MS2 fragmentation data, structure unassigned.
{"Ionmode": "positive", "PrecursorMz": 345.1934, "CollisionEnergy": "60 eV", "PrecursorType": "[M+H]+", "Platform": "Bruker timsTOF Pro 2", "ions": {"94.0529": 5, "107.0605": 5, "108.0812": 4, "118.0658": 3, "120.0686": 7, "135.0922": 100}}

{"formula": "C18H24N4O3", "groups": "methoxy, urea, benzene ring, imidazole", "smiles": "COc1cccc(OCCNC(=O)NCc2cn3c(n2)CCCC3)c1"}
